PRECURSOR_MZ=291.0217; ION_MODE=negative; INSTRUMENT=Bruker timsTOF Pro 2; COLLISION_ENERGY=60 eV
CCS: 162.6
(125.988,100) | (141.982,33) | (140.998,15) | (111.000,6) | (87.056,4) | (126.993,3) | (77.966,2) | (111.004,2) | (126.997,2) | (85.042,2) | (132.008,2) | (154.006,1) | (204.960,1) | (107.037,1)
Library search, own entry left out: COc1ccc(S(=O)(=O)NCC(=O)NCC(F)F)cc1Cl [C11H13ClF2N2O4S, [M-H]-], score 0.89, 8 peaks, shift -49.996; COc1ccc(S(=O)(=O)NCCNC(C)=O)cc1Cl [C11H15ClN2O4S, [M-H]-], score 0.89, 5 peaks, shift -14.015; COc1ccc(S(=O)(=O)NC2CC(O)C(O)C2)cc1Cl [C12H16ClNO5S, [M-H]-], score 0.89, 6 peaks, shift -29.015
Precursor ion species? [M-H]-
What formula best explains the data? C10H13ClN2O4S
Which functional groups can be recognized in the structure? amide, methoxy, sulfonamide, benzene ring, aryl chloride
Molecule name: (2S)-2-(3-chloro-4-methoxybenzenesulfonamido)propanamide
Assigned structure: COc1ccc(S(=O)(=O)NC(C)C(N)=O)cc1Cl
